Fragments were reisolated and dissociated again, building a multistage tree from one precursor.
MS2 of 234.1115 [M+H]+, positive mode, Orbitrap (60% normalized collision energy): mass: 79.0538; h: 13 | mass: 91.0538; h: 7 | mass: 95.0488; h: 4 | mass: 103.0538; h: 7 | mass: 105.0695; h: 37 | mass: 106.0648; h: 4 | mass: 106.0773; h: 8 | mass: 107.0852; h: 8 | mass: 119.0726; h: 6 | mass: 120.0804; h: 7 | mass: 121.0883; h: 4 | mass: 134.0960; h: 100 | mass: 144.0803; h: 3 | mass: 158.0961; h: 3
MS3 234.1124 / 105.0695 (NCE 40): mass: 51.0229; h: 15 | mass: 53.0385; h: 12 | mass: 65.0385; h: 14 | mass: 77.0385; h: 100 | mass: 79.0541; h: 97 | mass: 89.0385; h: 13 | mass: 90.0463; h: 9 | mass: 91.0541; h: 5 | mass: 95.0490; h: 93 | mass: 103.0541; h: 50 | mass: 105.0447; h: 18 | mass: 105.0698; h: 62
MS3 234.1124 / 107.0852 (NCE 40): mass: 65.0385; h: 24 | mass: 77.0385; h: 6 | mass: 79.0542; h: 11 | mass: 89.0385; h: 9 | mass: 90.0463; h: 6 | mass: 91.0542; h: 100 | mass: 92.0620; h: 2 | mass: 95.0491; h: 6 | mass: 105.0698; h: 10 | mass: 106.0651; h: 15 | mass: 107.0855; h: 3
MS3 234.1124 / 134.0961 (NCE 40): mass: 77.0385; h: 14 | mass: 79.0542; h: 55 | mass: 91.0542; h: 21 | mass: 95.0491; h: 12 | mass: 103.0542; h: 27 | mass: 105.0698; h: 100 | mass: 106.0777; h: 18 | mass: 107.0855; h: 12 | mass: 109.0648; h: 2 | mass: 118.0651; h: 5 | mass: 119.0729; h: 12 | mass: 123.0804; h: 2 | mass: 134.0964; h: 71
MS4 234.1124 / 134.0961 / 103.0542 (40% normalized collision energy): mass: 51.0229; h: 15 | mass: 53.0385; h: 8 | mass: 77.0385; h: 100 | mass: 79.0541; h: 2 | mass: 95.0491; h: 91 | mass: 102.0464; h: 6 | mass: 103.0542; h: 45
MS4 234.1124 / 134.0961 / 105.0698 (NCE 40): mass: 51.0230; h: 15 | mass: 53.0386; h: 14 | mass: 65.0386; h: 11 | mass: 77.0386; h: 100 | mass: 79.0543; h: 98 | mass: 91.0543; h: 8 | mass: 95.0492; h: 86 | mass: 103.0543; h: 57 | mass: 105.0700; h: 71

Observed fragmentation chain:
C13H16NO3+, minus C5H7NO3 gives C8H9+
C13H16NO3+, minus C5H5NO3 gives C8H11+
C13H16NO3+, minus C4H4O3 gives C9H12N+, minus CH5N gives C8H7+
C13H16NO3+, minus C4H4O3 gives C9H12N+, minus CH3N gives C8H9+
Formula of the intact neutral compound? C13H15NO3
What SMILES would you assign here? Cc1cccc(N2CC(C(=O)O)CC2=O)c1C
